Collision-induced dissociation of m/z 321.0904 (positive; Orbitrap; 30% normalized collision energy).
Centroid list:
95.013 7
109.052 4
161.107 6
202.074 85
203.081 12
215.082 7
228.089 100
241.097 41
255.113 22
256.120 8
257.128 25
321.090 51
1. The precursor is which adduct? [M+H]+
2. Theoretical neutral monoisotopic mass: 320.0831
3. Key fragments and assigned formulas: 257.128 C15H17N2O2+, 256.120 C15H16N2O2+, 255.113 C15H15N2O2+, 241.097 C14H13N2O2+, 228.089 C13H12N2O2+, 215.082 C12H11N2O2+, 203.081 C11H11N2O2+, 202.074 C11H10N2O2+
4. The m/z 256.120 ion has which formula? C15H16N2O2+
5. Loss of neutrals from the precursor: O2S (sulfur dioxide) to 257.128
6. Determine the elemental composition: C15H16N2O4S
7. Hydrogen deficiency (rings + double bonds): 9
8. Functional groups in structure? amide, aniline nitrogen, sulfonamide, benzene ring, furan
9. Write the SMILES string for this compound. O=C(Nc1ccc(N2CCCCS2(=O)=O)cc1)c1ccco1
